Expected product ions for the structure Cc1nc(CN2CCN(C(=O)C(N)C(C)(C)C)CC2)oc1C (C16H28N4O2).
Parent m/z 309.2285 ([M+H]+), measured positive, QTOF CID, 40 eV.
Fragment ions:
{"peaks": {"99.0924": [999, "C5H11N2+"], "110.0610": [674, "C6H8NO+"], "86.0971": [600, "C5H12N+"], "196.1454": [352, "C10H18N3O+"], "87.0931": [189, "C4H11N2+"], "70.0659": [30, "C4H8N+"], "98.0605": [25, "C5H8NO+"], "84.0687": [23, "C4H8N2+"]}}
